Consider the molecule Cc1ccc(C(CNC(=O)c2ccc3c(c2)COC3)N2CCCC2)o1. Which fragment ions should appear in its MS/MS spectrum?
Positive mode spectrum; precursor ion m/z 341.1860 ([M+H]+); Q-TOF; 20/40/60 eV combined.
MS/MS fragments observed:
strong (>30%): 147.045 [C9H7O2+] 270.113 [C16H16NO3+] 119.050 [C8H7O+] 91.055 [C7H7+]
weak (<5%): 72.081 [C4H10N+]
